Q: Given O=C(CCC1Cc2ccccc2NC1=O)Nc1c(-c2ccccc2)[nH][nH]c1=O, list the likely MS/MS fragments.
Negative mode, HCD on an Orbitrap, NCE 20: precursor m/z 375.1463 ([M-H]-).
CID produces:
low:
174.067 [C9H8N3O-]
mid:
216.077 [C11H10N3O2-], 228.077 [C12H10N3O2-]
high:
375.146 [C21H19N4O3-]
